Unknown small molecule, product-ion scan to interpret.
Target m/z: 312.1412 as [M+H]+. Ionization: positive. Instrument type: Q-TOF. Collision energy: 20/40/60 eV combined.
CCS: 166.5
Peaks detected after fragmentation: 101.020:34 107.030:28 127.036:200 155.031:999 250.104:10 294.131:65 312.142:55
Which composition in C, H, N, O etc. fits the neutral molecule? C16H19F2NO3. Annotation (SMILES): Cc1ccc(C(=O)N2CCCC(CCC(=O)O)C2)c(F)c1F.
